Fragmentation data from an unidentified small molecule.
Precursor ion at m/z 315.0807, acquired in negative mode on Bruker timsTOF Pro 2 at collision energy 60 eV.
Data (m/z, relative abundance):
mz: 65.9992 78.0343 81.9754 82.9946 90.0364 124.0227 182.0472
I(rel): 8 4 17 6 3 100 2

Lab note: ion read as [M-H]-, so M = 315.0807 + 1.0073 = 316.0880 Da.
Mass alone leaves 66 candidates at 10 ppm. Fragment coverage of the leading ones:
C16H16N2O3S -0.6 ppm, 100%
C11H19F3N2OS2 -3.5 ppm, 100%
C11H16F4N2O2S +3.5 ppm, 100%
C16H14ClFN4 -3.6 ppm, 100%
Although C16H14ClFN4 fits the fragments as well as C16H16N2O3S does, the formula is C16H16N2O3S (-0.6 ppm, RDBE 10).
Peak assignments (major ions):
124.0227 C6H6NS-, loss of C10H9NO3
81.9754 C3NS-, loss of C13H15NO3
Give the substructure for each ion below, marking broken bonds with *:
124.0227 *c1csc(C2CC2)n1
81.9754 *c1csc(*)n1
Record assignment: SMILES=CN(Cc1ccc(C(=O)O)cc1)C(=O)c1csc(C2CC2)n1; formula=C16H16N2O3S
